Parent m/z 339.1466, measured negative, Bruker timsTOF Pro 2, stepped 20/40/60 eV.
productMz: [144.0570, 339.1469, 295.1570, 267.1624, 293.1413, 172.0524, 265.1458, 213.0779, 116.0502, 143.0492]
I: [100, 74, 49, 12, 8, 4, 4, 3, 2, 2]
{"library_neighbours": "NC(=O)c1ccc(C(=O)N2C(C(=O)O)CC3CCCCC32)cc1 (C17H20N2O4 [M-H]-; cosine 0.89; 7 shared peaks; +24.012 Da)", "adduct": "[M-H]-", "formula": "C18H20N4O3", "groups": "carboxylic acid, amide, benzene ring, pyrrolidine", "smiles": "O=C(O)C1CC2CCCCC2N1C(=O)c1ccc(-c2ncn[nH]2)cc1"}
